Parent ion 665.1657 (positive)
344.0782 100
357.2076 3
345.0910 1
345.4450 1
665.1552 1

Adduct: [2M+Na]+
Formula: C15H16ClN3O3
Rdbe: 9
Instrument: Bruker timsTOF Pro 2
Collision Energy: 20 eV
Ccs: 259.7
